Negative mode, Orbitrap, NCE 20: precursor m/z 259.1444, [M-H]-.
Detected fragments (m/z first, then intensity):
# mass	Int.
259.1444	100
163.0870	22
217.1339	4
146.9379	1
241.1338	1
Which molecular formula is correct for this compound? C15H20N2O2
Putative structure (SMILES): CC(=O)Nc1cccc(NC(=O)C2CC2(C)C)c1C
